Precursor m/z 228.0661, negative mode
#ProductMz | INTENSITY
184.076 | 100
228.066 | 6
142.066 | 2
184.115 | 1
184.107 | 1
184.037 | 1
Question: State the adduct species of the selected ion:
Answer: [M-H]-
Question: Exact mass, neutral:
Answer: 229.0739
Question: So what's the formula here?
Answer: C13H11NO3
Question: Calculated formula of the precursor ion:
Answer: C13H10NO3-
Question: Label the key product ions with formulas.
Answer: 184.076 C12H10NO-
Question: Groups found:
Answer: carboxylic acid; benzene ring; pyridine
Question: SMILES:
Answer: Cc1[nH]c(=O)c(C(=O)O)cc1-c1ccccc1
Question: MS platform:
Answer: Orbitrap ID-X
Question: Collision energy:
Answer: NCE 30
